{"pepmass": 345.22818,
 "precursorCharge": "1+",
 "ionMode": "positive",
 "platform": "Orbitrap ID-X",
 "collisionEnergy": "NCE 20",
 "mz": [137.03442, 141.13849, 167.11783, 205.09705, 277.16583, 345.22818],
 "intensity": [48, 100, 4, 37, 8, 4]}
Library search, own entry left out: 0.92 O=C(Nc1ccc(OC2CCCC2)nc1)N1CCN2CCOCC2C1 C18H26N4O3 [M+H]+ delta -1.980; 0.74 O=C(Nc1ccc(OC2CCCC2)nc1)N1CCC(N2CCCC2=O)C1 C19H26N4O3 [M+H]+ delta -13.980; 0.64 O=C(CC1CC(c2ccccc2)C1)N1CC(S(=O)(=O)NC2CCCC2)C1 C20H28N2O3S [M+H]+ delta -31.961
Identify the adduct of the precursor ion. [M+H]+
Monoisotopic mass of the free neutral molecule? 344.2212
Possible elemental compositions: C9H26F2N10O2 (+0.2 ppm), C16H32ClF3N2 (+0.8 ppm), C19H28N4O2 (-0.9 ppm), C14H28F4N4O (+2.8 ppm); 13 CHNOPSFCl formulas within 5 ppm
Anyone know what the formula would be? C19H28N4O2
Functional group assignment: tertiary amine, urea, pyridine, pyrrolidine
Candidate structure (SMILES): O=C(Nc1ccc(OC2CCCC2)nc1)N1CCC(N2CCCC2)C1
